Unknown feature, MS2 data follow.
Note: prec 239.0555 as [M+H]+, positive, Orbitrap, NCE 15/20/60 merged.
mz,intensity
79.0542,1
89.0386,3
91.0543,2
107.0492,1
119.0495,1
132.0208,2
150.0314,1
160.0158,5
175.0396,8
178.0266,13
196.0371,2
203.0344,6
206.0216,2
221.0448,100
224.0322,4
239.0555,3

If [M+H]+ is correct, the neutral compound is 239.0555 - 1.0073 = 238.0482 Da.
Tolerance 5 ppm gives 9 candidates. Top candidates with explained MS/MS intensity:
C7H6F4N4O +1.9 ppm, 76%
C11H10O6 +2.0 ppm, 96%
C9H12F2O3S +2.9 ppm, 95%
Best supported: C11H10O6, mass error +2.0 ppm, RDBE 7.
Fragment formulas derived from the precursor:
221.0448 C11H9O5+, loss of water (H2O)
203.0344 C11H7O4+, loss of two waters (H4O2)
178.0266 C9H6O4+, loss of C2H5O2
175.0396 C10H7O3+, loss of CH4O3
160.0158 C9H4O3+, loss of C2H7O3
In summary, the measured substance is COc1cc2c(c(O)c1C(=O)O)C(=O)OCC2, of composition C11H10O6.
